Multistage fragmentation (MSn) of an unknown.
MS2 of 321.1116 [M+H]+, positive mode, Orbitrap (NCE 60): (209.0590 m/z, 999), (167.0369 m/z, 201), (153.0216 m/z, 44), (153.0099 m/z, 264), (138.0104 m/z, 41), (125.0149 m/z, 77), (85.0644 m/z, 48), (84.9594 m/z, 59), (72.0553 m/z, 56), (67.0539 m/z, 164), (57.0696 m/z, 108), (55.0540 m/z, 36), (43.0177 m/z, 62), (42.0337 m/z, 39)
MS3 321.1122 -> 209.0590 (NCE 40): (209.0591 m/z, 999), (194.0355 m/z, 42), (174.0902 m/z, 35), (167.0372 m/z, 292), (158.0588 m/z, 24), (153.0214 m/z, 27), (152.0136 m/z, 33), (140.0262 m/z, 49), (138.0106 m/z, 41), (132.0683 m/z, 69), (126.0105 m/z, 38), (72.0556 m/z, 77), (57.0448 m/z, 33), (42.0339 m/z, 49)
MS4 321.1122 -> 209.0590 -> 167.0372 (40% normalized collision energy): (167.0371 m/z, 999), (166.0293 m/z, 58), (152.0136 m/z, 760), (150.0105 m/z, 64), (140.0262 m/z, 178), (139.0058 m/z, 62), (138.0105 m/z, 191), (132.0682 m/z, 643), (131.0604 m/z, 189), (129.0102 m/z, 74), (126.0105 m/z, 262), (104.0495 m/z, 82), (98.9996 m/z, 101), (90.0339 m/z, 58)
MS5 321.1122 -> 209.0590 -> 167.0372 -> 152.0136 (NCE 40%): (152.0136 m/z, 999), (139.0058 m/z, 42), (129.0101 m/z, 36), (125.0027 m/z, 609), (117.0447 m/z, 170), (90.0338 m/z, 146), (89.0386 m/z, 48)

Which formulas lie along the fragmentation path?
C15H18ClN4O2+ -(C6H8O2)-> C9H10ClN4+ -(CH2N2)-> C8H8ClN2+ -(CH3)-> C7H5ClN2+
FORMULA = C15H17ClN4O2
SMILES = Cn1nc(-c2ccccc2Cl)nc1NC(=O)C1CCOCC1
